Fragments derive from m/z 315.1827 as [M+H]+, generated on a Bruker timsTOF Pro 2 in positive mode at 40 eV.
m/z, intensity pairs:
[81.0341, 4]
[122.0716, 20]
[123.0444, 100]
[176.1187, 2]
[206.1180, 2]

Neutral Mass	314.1743
Precursor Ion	C17H23N4O2+
Formula	C17H22N4O2
Groups	amide; piperidine; furan; pyrimidine
Smiles	N(C(=O)c1cc(C)oc1C)C1CCN(c2ncncc2C)CC1
Name	2,5-dimethyl-N-[1-(5-methylpyrimidin-4-yl)piperidin-4-yl]furan-3-carboxamide
